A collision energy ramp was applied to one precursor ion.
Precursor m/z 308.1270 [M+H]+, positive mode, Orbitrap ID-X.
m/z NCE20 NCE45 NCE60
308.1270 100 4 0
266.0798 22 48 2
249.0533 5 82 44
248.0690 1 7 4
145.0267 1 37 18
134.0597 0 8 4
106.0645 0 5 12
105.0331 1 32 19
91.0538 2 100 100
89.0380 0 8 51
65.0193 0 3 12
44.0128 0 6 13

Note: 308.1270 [C14H18F4NO2+] is the top peak at low CE, replaced by 91.0538 [C7H7+] once the energy is high.
What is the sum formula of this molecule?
C14H17F4NO2
Elucidated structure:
CC(C)NC(=O)c1ccc(COCC(F)(F)C(F)F)cc1
What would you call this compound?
N-isopropyl-4-[(2,2,3,3-tetrafluoropropoxy)methyl]benzamide
